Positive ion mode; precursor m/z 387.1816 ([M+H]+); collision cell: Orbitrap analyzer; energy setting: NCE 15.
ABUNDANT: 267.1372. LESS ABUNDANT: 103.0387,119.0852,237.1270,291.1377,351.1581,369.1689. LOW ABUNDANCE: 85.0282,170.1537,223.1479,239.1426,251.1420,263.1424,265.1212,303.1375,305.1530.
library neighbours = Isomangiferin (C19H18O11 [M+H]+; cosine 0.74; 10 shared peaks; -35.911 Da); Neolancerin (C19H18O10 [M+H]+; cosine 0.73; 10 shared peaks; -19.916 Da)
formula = C22H26O6
fragments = 351.1581 C22H23O4+, 267.1372 C18H19O2+, 119.0852 C9H11+
rdbe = 10
smiles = O1C(CO)C(O)C(O)C(O)C12OCc1ccc(Cc3ccc(CC)cc3)cc12
name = Tofogliflozin
